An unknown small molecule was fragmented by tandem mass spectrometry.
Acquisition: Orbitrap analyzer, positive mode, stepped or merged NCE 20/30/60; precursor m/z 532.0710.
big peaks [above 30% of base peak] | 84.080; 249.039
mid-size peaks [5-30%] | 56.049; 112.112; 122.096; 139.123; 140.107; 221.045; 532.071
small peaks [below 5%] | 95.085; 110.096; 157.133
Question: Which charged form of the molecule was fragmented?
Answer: [M+H]+
Question: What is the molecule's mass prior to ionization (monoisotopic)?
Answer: 531.0631
Question: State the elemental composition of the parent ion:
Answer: C21H22F3IN3O2+
Question: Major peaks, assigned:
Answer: 249.039 C13H6F3NO+, 140.107 C8H14NO+, 122.096 C8H12N+, 84.080 C5H10N+, 56.049 C3H6N+
Question: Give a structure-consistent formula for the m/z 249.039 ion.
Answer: C13H6F3NO+
Question: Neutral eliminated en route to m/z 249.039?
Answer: C8H16IN2O
Question: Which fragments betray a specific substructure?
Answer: 84.080 = tetrahydropyridinium (piperidine type)
Question: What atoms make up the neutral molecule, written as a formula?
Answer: C21H21F3IN3O2
Question: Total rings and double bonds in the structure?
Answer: 11
Question: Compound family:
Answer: Benzenoids > Benzene and substituted derivatives > Benzoic acids and derivatives
Question: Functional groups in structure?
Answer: amide, alcohol, secondary amine, aniline nitrogen, benzene ring, piperidine, aryl fluoride
Question: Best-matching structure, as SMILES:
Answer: O=C(c1ccc(F)c(F)c1Nc1ccc(I)cc1F)N1CC(O)(C2CCCCN2)C1
Question: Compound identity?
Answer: Cobimetinib
